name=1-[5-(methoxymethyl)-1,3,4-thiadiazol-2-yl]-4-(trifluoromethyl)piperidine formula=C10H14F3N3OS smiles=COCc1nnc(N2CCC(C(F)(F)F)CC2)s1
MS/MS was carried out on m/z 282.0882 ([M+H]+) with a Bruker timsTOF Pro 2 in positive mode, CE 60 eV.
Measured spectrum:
30-100%	77.020 [C3H3F2+]; 77.039; 97.045 [C6H6F+]; 103.036 [C5H5F2+]
5-30%	83.029 [C5H4F+]; 95.029; 117.051 [C6H7F2+]; 152.068 [C6H9F3N+]
Ion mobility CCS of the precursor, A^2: 156.6
